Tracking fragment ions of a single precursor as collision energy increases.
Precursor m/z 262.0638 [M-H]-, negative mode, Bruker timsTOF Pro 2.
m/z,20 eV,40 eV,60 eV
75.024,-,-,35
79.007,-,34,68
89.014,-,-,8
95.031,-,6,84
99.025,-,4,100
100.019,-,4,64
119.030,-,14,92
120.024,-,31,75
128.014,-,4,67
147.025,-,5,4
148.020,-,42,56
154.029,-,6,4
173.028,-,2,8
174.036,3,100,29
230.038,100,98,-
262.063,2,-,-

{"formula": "C12H10FN3O3", "smiles": "COC(=O)c1n[nH]cc1NC(=O)c1cccc(F)c1"}
